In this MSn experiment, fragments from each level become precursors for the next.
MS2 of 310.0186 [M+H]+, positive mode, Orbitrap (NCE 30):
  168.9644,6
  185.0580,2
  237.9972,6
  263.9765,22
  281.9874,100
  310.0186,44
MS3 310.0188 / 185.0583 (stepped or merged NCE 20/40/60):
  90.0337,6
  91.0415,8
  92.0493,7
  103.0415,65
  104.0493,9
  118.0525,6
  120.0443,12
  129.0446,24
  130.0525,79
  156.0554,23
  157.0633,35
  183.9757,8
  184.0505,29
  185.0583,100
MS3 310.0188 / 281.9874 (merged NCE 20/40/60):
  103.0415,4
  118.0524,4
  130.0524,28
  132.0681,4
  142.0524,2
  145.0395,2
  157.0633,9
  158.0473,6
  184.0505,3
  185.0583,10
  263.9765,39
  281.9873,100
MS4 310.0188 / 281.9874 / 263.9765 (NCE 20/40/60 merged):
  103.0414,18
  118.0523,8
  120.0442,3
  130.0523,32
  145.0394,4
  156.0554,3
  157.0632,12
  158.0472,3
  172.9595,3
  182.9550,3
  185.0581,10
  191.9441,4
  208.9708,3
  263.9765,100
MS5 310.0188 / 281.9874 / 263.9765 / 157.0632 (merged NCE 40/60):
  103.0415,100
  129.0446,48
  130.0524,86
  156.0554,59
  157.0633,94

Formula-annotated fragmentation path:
C12H13BrN3O2+, minus C2H6BrO gives C10H7N3O+
C12H13BrN3O2+, minus C2H4 gives C10H9BrN3O2+, minus H2O gives C10H7BrN3O+, minus CBrO gives C9H7N3+
What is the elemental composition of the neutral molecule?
C12H12BrN3O2
Suggested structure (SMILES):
CCOC(=O)c1cnn(-c2cccc(Br)c2)c1N
